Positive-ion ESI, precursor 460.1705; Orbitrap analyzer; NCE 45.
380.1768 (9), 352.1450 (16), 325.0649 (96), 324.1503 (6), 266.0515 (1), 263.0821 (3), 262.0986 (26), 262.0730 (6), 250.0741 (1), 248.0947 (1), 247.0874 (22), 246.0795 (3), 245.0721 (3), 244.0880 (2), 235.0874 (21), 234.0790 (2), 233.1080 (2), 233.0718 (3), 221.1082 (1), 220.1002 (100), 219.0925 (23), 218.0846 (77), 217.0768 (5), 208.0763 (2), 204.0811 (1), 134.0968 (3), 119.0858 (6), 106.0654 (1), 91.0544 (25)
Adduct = [M+H]+
Candidate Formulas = C17H26ClN7O6 (-0.2 ppm), C22H28ClF2NO5 (+1.8 ppm), C15H30N3O11P (+3.1 ppm), C26H25N3O3S (+3.4 ppm); 116 CHNOPSFCl formulas within 5 ppm
Formula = C26H25N3O3S
Fragments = 352.1450 C23H18N3O+; 262.0986 C16H12N3O+; 247.0874 C16H11N2O+; 219.0925 C15H11N2+; 91.0544 C7H7+
Class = Phenylquinolines
Smiles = CCC(NC(=O)c1c(NS(C)(=O)=O)c(-c2ccccc2)nc2ccccc12)c1ccccc1
Name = Pavinetant
